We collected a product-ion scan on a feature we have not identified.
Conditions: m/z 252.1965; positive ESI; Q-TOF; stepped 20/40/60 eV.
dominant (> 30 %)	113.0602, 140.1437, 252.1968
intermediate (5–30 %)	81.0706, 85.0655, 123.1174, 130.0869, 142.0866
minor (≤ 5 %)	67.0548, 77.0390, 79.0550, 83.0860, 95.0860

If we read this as [M+H]+, the neutral should be 252.1965 - 1.0073 = 251.1892 Da.
Q: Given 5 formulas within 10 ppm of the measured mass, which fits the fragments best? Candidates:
C8H25N7S 0.0 ppm, 1%
C15H25NO2 +2.8 ppm, 100%
C8H22FN7O +8.9 ppm, 9%
With C15H25NO2, the peak at m/z 140.1437 becomes C9H18N+; with C8H22FN7O it stays unassigned.
Fragments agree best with C15H25NO2, which has 4 rings plus double bonds and a +2.8 ppm error.
With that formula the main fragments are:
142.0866 C7H12NO2+, loss of C8H14
140.1437 C9H18N+, loss of C6H8O2
130.0869 C6H12NO2+, loss of C9H14
123.1174 C9H15+, loss of C6H11NO2
113.0602 C6H9O2+, loss of C9H17N
85.0655 C5H9O+, loss of C10H17NO
81.0706 C6H9+, loss of C9H17NO2
Fragmentation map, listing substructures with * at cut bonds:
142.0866 *C(*)NC(=O)C1CCCOC1
140.1437 *NC1CC1C1CCCCC1
130.0869 *NC(=O)C1CCCOC1
123.1174 *C1CC1C1CCCCC1
Answer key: N-(2-cyclohexylcyclopropyl)oxane-3-carboxamide (C15H25NO2); SMILES O=C(NC1CC1C1CCCCC1)C1CCCOC1
